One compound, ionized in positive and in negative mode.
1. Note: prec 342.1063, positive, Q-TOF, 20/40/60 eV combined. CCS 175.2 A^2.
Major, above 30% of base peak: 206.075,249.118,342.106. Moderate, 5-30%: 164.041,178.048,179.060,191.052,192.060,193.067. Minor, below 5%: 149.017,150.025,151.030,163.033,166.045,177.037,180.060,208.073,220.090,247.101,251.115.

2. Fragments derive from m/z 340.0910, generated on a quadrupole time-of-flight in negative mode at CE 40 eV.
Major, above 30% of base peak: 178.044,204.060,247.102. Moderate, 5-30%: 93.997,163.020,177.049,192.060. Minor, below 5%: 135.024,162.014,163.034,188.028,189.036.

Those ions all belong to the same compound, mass 341.0990 from 342.1063 as [M+H]+; 341.0983 from 340.0910 as [M-H]-.
Write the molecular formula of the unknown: C13H19N5O2S2
Fragmentation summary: from the [M+H]+ precursor, 249.118 C12H17N4S+; 220.090 C11H14N3S+; 206.075 C10H12N3S+; 192.060 C9H10N3S+; 164.041 C8H8N2S+
Tentative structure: CCc1cc2c(N3CCN(S(=O)(=O)NC)CC3)ncnc2s1
Identity: 4-{6-ethylthieno[2,3-d]pyrimidin-4-yl}-N-methylpiperazine-1-sulfonamide
